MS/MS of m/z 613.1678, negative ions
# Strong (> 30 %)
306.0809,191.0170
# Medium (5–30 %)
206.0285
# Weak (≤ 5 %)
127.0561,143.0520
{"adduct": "[2M-H]-", "neutral_mass": "307.0878", "formula": "C15H17NO4S", "groups": "carboxylic acid; sulfonamide; benzene ring", "smiles": "c1ccc2cc(S(=O)(=O)NC(C(=O)O)C(C)C)ccc2c1", "instrument": "Bruker timsTOF Pro 2", "collision_energy": "stepped 20/40/60 eV", "ccs": "227.8"}
